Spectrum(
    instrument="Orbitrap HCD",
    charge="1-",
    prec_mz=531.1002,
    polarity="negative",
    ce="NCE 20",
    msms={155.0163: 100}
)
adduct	[M+HCOO]-
candidate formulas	C24H23ClN2O5S (+0.8 ppm), C26H19F4O3P (+2.5 ppm), C16H21F3N4O8S (-2.5 ppm), C12H23ClF3N6O7P (+2.8 ppm), C24H24FN2O2PS2 (+3.9 ppm); 243 CHNOPSFCl formulas within 5 ppm
formula	C24H23ClN2O5S
smiles	Cc1ccc(S(=O)(=O)N(CC(=O)Nc2ccc3c(c2)OCCO3)Cc2ccc(Cl)cc2)cc1
